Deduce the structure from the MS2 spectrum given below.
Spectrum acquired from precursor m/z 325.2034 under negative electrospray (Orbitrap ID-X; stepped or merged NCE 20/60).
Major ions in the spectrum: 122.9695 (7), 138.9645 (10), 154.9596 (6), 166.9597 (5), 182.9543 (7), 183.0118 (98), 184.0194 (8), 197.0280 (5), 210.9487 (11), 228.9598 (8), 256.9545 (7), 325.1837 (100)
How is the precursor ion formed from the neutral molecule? [M-H]-
Formula: C19H26N4O
Structure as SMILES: CCc1cccc(CC(=O)NCC2CNCC2c2cncn2C)c1
